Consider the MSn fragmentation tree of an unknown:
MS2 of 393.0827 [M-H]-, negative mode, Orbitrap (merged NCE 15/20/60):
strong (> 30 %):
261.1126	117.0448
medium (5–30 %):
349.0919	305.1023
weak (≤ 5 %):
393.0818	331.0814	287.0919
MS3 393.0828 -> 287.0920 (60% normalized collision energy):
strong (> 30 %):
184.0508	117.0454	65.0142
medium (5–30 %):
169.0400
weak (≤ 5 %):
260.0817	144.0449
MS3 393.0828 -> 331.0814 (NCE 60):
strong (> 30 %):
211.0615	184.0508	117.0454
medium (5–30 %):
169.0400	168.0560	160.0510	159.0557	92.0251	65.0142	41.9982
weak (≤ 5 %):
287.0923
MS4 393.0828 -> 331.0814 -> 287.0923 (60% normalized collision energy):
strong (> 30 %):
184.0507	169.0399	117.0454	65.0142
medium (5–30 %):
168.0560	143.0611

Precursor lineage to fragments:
C19H13N4O6- -(C2H2O5)-> C17H11N4O-
Question: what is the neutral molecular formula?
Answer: C19H14N4O6
Question: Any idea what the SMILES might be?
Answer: O=C(O)c1cc(Nc2ccccc2C(=O)O)nc(Nc2ccccc2C(=O)O)n1
